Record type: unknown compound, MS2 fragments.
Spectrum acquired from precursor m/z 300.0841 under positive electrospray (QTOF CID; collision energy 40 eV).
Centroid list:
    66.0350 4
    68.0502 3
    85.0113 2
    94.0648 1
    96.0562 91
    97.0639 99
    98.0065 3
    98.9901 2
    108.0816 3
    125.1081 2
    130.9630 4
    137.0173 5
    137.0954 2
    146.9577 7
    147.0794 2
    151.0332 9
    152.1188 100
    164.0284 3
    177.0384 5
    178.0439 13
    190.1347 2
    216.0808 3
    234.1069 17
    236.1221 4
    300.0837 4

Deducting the [M+H]+ adduct from the precursor gives 300.0841 - 1.0073 = 299.0768 Da.
Accurate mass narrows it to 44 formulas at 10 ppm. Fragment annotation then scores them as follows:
C9H18FN3O3S2 -1.8 ppm, 92%
C12H17N3O2S2 +2.0 ppm, 100%
C7H12F3N7OS -2.6 ppm, 90%
Chosen: C12H17N3O2S2. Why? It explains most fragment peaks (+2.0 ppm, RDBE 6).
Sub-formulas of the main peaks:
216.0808 C8H14N3O2S+, loss of C4H4S
152.1188 C8H14N3+, loss of C4H4O2S2
146.9577 C4H3O2S2+, loss of C8H15N3
130.9630 C4H3OS2+, loss of C8H15N3O
96.0562 C4H6N3+, loss of C8H12O2S2
66.0350 C4H4N+, loss of C8H14N2O2S2
For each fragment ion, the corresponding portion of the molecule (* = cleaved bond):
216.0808 *S(=O)(=O)Nc1cc(CC(C)(C)C)[nH]n1
152.1188 *Nc1cc(CC(C)(C)C)[nH]n1
146.9577 *S(=O)(=O)c1cccs1
96.0562 *Cc1cc(N*)n[nH]1
The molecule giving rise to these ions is [nH]1nc(NS(=O)(=O)c2cccs2)cc1CC(C)(C)C (C12H17N3O2S2).
